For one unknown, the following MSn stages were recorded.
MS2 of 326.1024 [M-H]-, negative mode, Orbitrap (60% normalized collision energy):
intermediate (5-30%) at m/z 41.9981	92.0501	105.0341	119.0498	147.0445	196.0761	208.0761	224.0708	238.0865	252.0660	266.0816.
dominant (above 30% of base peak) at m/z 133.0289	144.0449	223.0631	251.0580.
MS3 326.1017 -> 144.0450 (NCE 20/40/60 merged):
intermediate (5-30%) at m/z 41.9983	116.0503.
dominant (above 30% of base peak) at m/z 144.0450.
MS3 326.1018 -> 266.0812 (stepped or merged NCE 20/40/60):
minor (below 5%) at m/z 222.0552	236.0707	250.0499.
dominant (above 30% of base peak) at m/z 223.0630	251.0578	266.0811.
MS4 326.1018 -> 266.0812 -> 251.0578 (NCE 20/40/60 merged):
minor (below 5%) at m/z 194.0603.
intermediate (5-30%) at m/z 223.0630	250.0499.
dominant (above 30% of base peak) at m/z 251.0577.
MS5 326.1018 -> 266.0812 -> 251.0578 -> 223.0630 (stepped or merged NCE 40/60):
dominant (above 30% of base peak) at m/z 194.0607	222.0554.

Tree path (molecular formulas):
C18H16NO5- -(C9H10O4)-> C9H6NO-
C18H16NO5- -(C2H4O2)-> C16H12NO3- -(CH3)-> C15H9NO3- -(CO)-> C14H9NO2-
FORMULA	C18H17NO5
SMILES	COc1ccc(C=CC(=O)Nc2ccccc2C(=O)O)cc1OC
NAME	tranilast
